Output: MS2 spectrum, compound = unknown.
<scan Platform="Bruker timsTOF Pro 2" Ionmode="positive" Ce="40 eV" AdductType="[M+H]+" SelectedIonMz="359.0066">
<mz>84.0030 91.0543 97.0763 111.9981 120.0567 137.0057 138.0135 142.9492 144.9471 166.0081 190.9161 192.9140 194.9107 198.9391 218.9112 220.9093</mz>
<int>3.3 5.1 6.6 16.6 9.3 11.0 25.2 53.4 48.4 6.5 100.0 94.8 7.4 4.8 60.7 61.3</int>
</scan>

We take [M+H]+, so the intact neutral weighs 359.0066 - 1.0073 = 357.9993 Da.
Elemental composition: C13H15BrN2O3S, +1.8 ppm, RDBE 7.
Fragments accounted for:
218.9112 C6H4BrO2S+, loss of C7H12N2O
190.9161 C5H4BrOS+, loss of C8H12N2O2
142.9492 C5H4Br+, loss of C8H12N2O3S
138.0135 C7H6OS+, loss of C6H10BrN2O2
137.0057 C7H5OS+, loss of C6H11BrN2O2
Verdict: CCOc1ccc(Br)cc1S(=O)(=O)n1nc(C)cc1C (formula C13H15BrN2O3S).
